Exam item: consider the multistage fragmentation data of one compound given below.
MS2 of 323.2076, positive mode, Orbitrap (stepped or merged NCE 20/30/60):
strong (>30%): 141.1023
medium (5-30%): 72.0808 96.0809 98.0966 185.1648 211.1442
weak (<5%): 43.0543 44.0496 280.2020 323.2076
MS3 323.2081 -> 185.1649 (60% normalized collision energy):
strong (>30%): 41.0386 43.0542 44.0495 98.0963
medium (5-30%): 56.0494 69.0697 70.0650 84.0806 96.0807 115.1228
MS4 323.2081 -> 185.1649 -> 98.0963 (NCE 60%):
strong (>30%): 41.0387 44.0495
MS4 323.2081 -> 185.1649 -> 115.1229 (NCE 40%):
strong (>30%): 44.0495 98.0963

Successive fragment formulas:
C16H27N4O3+ -(C6H6N2O2)-> C10H21N2O+ -(C4H9NO)-> C6H12N+
C16H27N4O3+ -(C6H6N2O2)-> C10H21N2O+ -(C4H6O)-> C6H15N2+
Which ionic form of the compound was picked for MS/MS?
[M+H]+
Write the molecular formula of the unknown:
C16H26N4O3
Can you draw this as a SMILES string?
Cc1noc(C)c1NC(=O)N1CCCC(CNC(=O)C(C)C)C1
Assigned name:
N-(3,5-dimethyl-1,2-oxazol-4-yl)-3-[(2-methylpropanamido)methyl]piperidine-1-carboxamide
